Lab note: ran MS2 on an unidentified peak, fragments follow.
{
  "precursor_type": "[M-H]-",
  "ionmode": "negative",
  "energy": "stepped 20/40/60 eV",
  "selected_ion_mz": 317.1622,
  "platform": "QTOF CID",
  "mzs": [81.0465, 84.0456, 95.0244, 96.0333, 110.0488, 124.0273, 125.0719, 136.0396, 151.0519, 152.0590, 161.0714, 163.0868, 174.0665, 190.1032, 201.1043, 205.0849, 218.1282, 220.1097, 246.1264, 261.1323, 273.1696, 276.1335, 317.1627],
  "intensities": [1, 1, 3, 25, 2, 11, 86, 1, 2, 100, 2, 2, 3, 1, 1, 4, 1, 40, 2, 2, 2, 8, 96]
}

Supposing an [M-H]- ion, M works out to 317.1622 + 1.0073 = 318.1695 Da.
Of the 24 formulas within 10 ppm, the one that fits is C16H22N4O3 (+0.9 ppm, RDBE 8).
Assign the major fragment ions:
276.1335 C14H18N3O3-, loss of acetonitrile (C2H3N)
174.0665 C9H8N3O-, loss of C7H13NO2
152.0590 C7H8N2O2-, loss of C9H13N2O
125.0719 C6H9N2O-, loss of C10H12N2O2
124.0273 C5H4N2O2-, loss of C11H17N2O
96.0333 C4H4N2O-, loss of C12H17N2O2
Bond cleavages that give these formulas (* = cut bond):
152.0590 *C(=O)Nc1c(C)noc1CC
125.0719 *Nc1c(C)noc1CC
124.0273 *C(=O)Nc1c(C)noc1*
96.0333 *Nc1c(C)noc1*
Confirmed: CCc1onc(C)c1NC(=O)C1CCCOC1c1cnn(C)c1 (C16H22N4O3).
